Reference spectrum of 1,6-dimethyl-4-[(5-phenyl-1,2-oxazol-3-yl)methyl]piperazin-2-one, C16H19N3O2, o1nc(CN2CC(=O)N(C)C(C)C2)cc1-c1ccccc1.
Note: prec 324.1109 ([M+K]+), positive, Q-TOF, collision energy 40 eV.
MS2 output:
72.045 <42%>; 169.005 <10%>; 182.001 <43%>; 196.016 <39%>; 208.016 <35%>; 210.032 <17%>; 223.027 <5%>; 236.047 <66%>; 237.044 <17%>; 251.021 <54%>; 251.057 <6%>; 279.052 <100%>
CCS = 161.7
